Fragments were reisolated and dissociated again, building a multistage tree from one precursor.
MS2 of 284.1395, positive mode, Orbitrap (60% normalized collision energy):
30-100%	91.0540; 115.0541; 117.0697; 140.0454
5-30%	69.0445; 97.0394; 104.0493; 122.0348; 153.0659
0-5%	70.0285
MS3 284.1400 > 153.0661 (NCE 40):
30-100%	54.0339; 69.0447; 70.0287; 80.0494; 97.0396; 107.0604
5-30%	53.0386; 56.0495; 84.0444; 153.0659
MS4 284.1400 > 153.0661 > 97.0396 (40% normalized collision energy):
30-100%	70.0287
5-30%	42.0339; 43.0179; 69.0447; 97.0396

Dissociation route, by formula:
C16H18N3O2+ -(C9H9N)-> C7H9N2O2+ -(C3H4O)-> C4H5N2O+
adduct: [M+H]+
formula: C16H17N3O2
smiles: CCOC(=O)c1cnc(NC2(c3ccccc3)CC2)nc1
